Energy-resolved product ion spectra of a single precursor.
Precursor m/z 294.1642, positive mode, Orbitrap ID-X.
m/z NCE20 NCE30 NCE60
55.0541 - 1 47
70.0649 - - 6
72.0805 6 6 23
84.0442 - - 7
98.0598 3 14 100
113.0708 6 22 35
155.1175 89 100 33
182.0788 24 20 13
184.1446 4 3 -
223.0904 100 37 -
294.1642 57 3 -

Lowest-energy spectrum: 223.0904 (C11H15N2OS+) on top. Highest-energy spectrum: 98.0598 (C5H8NO+) on top.
ADDUCT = [M+H]+
FRAGMENTS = 223.0904 C11H15N2OS+; 155.1175 C8H15N2O+; 113.0708 C5H9N2O+; 98.0598 C5H8NO+; 72.0805 C4H10N+; 55.0541 C4H7+
FORMULA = C15H23N3OS
SMILES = CC(CNC(=O)N1CCCC1)N1CCc2sccc2C1
